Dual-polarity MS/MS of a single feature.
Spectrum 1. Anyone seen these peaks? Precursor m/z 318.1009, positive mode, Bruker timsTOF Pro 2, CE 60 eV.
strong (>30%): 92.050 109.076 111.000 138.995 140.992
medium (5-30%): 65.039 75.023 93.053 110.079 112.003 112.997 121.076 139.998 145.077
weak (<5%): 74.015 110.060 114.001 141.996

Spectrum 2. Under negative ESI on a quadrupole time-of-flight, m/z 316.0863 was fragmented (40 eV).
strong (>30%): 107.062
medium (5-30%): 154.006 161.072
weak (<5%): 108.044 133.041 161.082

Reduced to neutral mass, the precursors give 317.0936 from 318.1009 as [M+H]+; 317.0936 from 316.0863 as [M-H]-.
1. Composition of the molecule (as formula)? C16H16ClN3O2
2. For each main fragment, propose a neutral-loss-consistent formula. from the [M-H]- precursor, 161.072 C9H9N2O-, 154.006 C7H5ClNO-, 133.041 C7H5N2O-, 107.062 C6H7N2-
3. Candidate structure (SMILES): c1cc(C(=O)NCCC(=O)Nc2ccc(C)cn2)ccc1Cl
4. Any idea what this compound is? 3-[(4-chlorophenyl)formamido]-N-(5-methylpyridin-2-yl)propanamide
